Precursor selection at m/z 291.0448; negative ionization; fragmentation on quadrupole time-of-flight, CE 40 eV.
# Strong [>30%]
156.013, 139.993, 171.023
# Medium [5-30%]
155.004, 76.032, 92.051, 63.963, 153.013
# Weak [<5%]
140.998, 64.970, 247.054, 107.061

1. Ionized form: [M-H]-
2. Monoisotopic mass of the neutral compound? 292.0518
3. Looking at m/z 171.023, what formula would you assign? C6H7N2O2S-
4. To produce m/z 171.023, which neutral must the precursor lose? C7H4O2
5. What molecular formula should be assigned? C13H12N2O4S
6. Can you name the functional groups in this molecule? carboxylic acid, sulfonamide, benzene ring, pyridine
7. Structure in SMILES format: O=C(O)c1ccc(S(=O)(=O)NCc2ccccn2)cc1
